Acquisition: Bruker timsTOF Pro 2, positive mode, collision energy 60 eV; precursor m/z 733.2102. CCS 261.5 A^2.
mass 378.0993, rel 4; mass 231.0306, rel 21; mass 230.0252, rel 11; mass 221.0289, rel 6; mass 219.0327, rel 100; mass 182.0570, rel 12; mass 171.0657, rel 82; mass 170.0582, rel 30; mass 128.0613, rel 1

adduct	[2M+Na]+
formula	C17H17N5O2S
precursor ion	C34H34N10NaO4S2+
fragments	378.0993 C17H17N5NaO2S+, 170.0582 C9H9NNaO+
smiles	CC(C(=O)Nc1ccccc1)S(=O)Cc1nnnn1-c1ccccc1
